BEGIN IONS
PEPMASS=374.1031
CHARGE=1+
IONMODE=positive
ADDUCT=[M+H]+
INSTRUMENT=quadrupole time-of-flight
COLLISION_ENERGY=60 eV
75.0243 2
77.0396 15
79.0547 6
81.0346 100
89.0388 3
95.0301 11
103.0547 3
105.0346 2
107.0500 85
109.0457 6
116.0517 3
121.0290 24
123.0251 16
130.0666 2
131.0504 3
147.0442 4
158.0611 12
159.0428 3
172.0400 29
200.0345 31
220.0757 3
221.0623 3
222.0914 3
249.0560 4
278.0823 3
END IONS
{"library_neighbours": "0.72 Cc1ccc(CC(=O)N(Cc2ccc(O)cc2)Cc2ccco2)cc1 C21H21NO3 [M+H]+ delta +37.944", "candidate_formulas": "C22H15NO5 (+2.1 ppm), C12H16FN7O4S (-2.8 ppm), C16H17F2NO7 (-4.0 ppm); 121 CHNOPSFCl formulas within 10 ppm", "formula": "C22H15NO5", "fragments": "200.0345 C11H6NO3+, 107.0500 C7H7O+, 81.0346 C5H5O+", "diagnostic_ions": "77.0396 = phenyl", "smiles": "O=C1c2oc3ccccc3c(=O)c2C(c2cccc(O)c2)N1Cc1ccco1"}
